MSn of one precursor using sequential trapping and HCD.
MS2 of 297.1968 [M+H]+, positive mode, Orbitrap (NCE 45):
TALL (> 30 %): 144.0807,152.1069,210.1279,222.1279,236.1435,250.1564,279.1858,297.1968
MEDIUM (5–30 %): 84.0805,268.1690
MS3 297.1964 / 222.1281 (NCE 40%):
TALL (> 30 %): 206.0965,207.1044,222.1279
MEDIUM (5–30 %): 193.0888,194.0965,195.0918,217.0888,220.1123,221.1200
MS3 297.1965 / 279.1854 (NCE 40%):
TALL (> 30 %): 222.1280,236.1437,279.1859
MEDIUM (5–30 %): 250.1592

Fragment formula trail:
C19H25N2O+, minus C3H9NO gives C16H16N+
C19H25N2O+, minus H2O gives C19H23N2+
formula	C19H24N2O
class	Alkaloids and derivatives / Eburnan-type alkaloids
np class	Alkaloids; Tryptophan alkaloids
smiles	CCC12CCCN3CCc4c(n(c5ccccc45)C(O)C1)C32
name	14-Isoeburnamine
main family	Apocynaceae
